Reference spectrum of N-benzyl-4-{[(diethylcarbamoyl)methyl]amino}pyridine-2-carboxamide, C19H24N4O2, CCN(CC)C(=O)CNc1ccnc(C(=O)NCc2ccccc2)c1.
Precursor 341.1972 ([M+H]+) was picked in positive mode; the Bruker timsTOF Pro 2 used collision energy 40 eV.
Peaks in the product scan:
91.055 100 C7H7+
206.130 22 C11H16N3O+
135.056 7 C7H7N2O+
240.114 5 C14H14N3O+
177.090 3
195.093 2 C13H11N2+
105.046 2 C6H5N2+
Collision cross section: 195.0
